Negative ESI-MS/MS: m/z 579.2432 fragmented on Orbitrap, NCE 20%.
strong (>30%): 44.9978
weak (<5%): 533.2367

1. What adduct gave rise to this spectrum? [M+HCOO]-
2. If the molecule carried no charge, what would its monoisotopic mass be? 534.2442
3. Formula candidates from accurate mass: C19H37F3N6O6S (+0.5 ppm), C30H32F2N4O3 (+1.4 ppm), C20H40ClFN4O9 (-3.3 ppm); 173 CHNOPSFCl formulas within 5 ppm
4. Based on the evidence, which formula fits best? C30H32F2N4O3
5. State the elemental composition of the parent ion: C31H33F2N4O5-
6. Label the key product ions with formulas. 533.2367 C30H31F2N4O3-
7. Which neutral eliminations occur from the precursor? CH2O2 (formic acid from the adduct) to 533.2367
8. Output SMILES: COC1CCC(n2c(C3CCCC(=O)N3c3ccc(F)c(F)c3)nc3cc(-c4c(C)noc4C)ccc32)CC1
9. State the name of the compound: Inobrodib
